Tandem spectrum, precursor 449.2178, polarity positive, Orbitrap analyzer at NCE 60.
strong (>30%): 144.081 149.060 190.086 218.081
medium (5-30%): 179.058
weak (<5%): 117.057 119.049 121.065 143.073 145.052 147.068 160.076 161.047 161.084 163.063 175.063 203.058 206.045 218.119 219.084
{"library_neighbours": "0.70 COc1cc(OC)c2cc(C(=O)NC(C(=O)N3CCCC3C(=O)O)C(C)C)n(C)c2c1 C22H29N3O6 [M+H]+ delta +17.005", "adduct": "[M+H]+", "neutral_mass": "448.2111", "formula": "C25H28N4O4", "fragments": "218.081 C12H12NO3+, 190.086 C11H12NO2+, 147.068 C9H9NO+, 145.052 C9H7NO+, 144.081 C10H10N+", "rdbe": "14", "class": "Organic acids and derivatives > Carboxylic acids and derivatives", "smiles": "COc1ccc(OC)c2c1cc(C(=O)NC(C)C(=O)NCCc1c[nH]c3ccccc13)n2C"}
